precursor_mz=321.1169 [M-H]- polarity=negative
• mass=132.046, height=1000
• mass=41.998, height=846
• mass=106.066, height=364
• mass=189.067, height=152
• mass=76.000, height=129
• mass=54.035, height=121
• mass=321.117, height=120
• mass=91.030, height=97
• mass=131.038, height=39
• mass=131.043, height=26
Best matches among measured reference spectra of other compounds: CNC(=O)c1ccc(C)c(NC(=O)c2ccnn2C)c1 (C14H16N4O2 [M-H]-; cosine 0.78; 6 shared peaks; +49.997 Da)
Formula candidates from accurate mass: C15H16F2N4O2 (+0.1 ppm), C17H22O4S (+0.9 ppm), C10H22N6O2S2 (-1.2 ppm), C16H20FN2O2P (-1.4 ppm); 27 CHNOPSFCl formulas within 5 ppm
Formula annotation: C15H16F2N4O2
Elemental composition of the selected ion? C15H15F2N4O2-
Exercise: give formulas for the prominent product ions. 189.067 C10H9N2O2-; 132.046 C8H6NO-; 106.066 C7H8N-; 91.030 C5H3N2-; 41.998 CNO-
Key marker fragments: 41.998 = cyanate
Determine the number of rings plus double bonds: 9
Candidate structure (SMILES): CNC(=O)c1ccc(C)c(NC(=O)c2cn(C)nc2C(F)F)c1
MS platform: Orbitrap ID-X, MSn scans merged into one pseudo-MS2
Energy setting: merged NCE 20/30/40/60
